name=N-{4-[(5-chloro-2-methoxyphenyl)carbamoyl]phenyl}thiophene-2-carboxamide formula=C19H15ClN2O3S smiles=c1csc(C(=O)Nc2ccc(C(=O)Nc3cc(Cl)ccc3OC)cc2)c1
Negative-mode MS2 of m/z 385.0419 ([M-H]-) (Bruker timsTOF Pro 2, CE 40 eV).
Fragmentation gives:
**ABUNDANT [30-100%]** 301.0399 [C15H10ClN2O3-]	286.0154 [C14H7ClN2O3-]	167.9864 [C7H3ClNO2-]	82.9968 [C4H3S-]
**LESS ABUNDANT [5-30%]** 269.0132 [C14H6ClN2O2-]	201.0236	140.9988
**LOW ABUNDANCE [0-5%]** 258.0314 [C14H9ClNO2-]	202.0331 [C11H8NOS-]
Ion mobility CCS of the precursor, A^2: 199.2
